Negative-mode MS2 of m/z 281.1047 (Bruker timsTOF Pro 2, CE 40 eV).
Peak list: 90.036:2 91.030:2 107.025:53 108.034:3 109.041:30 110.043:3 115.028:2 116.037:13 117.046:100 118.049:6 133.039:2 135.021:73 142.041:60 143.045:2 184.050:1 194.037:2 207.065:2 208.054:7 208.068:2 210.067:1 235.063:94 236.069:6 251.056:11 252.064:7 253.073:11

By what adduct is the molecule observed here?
[M-H]-
Formula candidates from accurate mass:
C15H14N4O2 (+1.1 ppm), C12H23FO2S2 (-1.3 ppm), C9H20Cl2N6 (-2.4 ppm), C10H15ClN8 (+4.1 ppm); 27 CHNOPSFCl formulas within 10 ppm
From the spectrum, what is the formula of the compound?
C15H14N4O2
Assign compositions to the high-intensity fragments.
235.063 C13H7N4O-, 142.041 C8H4N3-, 135.021 C6H3N2O2-, 117.046 C7H5N2-, 107.025 C5H3N2O-
Losses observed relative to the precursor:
C2H6O (ethanol) to 235.063
Structure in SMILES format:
CCOc1ncccc1NC(=O)c1cccc2cn[nH]c12
Which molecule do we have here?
N-(2-ethoxypyridin-3-yl)-1H-indazole-7-carboxamide
